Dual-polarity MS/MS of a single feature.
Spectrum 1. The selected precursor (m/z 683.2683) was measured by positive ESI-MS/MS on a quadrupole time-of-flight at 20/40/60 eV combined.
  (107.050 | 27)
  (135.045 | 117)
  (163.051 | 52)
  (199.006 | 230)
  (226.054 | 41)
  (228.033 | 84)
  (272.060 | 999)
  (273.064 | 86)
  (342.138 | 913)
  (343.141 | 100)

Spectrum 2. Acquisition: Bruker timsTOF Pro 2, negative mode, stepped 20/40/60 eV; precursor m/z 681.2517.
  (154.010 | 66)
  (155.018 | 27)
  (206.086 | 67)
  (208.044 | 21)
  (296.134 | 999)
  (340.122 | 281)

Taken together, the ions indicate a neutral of 341.1305 from 683.2683 as [2M+H]+, 341.1295 from 681.2517 as [2M-H]-.
1. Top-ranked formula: C16H23NO5S
2. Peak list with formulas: from the [2M+H]+ precursor, 342.138 C16H24NO5S+, 272.060 C11H14NO5S+, 228.033 C9H10NO4S+, 199.006 C8H7O4S+, 135.045 C8H7O2+
3. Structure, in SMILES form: CCC(C)(C)OC1CN(S(=O)(=O)c2cccc(CC(=O)O)c2)C1
4. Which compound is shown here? 2-[3-({3-[(2-methylbutan-2-yl)oxy]azetidin-1-yl}sulfonyl)phenyl]acetic acid
